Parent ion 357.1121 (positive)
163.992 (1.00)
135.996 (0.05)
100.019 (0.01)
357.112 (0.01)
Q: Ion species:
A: [M+H]+
Q: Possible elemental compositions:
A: C18H17ClN4O2 (+2.3 ppm), C13H14F6N4O (-6.6 ppm), C15H23ClF2O3S (+6.7 ppm); 111 CHNOPSFCl formulas within 10 ppm
Q: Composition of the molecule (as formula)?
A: C18H17ClN4O2
Q: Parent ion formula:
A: C18H18ClN4O2+
Q: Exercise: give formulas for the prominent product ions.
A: 163.992 C8H3ClNO+, 135.996 C7H3ClN+
Q: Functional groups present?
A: amide; nitrile; benzene ring; pyrrolidine; aryl chloride
Q: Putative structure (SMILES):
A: Cc1noc(C23CCCC2CN(C(=O)c2cc(C#N)ccc2Cl)C3)n1
Q: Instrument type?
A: Bruker timsTOF Pro 2
Q: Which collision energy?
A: 40 eV
Q: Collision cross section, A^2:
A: 180.1
